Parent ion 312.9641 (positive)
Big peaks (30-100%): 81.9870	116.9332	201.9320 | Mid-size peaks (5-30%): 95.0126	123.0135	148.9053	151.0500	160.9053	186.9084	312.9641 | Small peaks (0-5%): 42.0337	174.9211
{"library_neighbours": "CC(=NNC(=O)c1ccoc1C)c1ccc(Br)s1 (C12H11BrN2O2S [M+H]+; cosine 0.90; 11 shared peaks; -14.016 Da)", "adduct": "[M+H]+", "formula": "C11H9BrN2O2S", "fragments": "201.9320 C6H5BrNS+; 160.9053 C4H2BrS+; 81.9870 C4H2S+", "smiles": "CC(=NNC(=O)c1ccco1)c1ccc(Br)s1", "instrument": "Orbitrap ID-X, MSn scans merged into one pseudo-MS2", "collision_energy": "NCE 20/30/40/60 merged"}
